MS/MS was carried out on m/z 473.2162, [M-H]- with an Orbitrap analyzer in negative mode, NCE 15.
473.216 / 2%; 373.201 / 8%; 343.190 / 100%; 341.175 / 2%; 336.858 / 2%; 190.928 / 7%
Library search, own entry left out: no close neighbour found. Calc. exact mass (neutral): 474.2254. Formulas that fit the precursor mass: C17H37Cl2FN8S (+2.5 ppm), C27H32F2O5 (+3.6 ppm), C26H34O8 (-4.0 ppm); 103 CHNOPSFCl formulas within 5 ppm. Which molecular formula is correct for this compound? C26H34O8. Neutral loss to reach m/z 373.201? C4H4O3. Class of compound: Pregnane steroids. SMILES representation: CC1CC2C(C(O)CC3(C)C2CCC3(O)C(=O)COC(=O)CCC(=O)O)C2(C)C=CC(=O)C=C12. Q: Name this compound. Methylprednisolone hemisuccinate.
